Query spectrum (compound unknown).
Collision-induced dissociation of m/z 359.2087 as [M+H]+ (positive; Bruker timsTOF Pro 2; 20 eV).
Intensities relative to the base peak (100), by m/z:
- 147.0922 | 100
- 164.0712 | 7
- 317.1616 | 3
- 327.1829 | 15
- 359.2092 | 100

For [M+H]+ the neutral molecule weighs 359.2087 - 1.0073 = 358.2014.
10 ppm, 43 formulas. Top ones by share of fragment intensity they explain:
C12H26N10OS +0.7 ppm, 93%
C19H26N4O3 +2.6 ppm, 100%
C13H27N8O2P +5.5 ppm, 88%
C19H26N4O3 is favoured by the fragmentation data (+2.6 ppm; RDBE 9).
So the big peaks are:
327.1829 C18H23N4O2+, loss of methanol (CH4O)
164.0712 C9H10NO2+, loss of C10H17N3O
147.0922 C9H11N2+, loss of C10H16N2O3
Note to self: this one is COC1CC(c2nc(C)c(C)[nH]2)N(C(=O)c2ccc(OC(C)C)nc2)C1, C19H26N4O3.
